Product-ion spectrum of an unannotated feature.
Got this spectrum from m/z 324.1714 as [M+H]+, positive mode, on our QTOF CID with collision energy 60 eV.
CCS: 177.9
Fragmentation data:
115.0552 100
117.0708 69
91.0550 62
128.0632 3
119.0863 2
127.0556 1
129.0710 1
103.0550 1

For [M+H]+ the neutral molecule weighs 324.1714 - 1.0073 = 323.1641.
Taking C19H21N3O2 from the 28 candidates at 10 ppm (+2.3 ppm error, RDBE 11).
Fragment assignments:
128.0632 C10H8+, loss of C9H14N3O2
117.0708 C9H9+, loss of C10H13N3O2
115.0552 C9H7+, loss of C10H15N3O2
91.0550 C7H7+, loss of C12H15N3O2; benzyl/tropylium
Hence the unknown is CCc1nn(Cc2cccc3c2CCOC3)c(=O)c(C#N)c1CC, corresponding to C19H21N3O2.
